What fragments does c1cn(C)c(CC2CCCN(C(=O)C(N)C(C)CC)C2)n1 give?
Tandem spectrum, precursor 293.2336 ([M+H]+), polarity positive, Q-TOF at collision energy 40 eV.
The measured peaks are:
69.0698 2
83.0601 3
86.0964 14
97.0762 2
151.1233 2
163.1238 9
178.1341 3
180.1503 100
CCS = 171.6
